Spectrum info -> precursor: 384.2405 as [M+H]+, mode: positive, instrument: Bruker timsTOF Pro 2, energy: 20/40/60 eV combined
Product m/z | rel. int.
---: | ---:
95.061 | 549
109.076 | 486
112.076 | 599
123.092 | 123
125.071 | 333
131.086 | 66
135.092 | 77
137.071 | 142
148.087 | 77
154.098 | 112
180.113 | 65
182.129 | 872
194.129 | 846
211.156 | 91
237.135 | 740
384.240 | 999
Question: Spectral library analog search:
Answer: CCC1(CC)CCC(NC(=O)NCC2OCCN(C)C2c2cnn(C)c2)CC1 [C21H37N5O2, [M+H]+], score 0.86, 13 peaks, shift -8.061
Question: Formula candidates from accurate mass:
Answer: C21H29N5O2 (+2.9 ppm), C16H35FN3O4P (-4.4 ppm), C18H33ClF3N3 (+4.5 ppm), C18H33N5O2S (-5.9 ppm); 35 CHNOPSFCl formulas within 10 ppm
Question: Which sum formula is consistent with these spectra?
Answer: C21H29N5O2
Question: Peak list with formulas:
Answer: 237.135 C11H17N4O2+; 194.129 C10H16N3O+; 182.129 C9H16N3O+; 137.071 C7H9N2O+; 125.071 C6H9N2O+; 112.076 C6H10NO+; 109.076 C6H9N2+; 95.061 C5H7N2+
Question: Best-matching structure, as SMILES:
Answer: CN1CCOC(CNC(=O)NCC2CC2c2ccccc2)C1c1cnn(C)c1
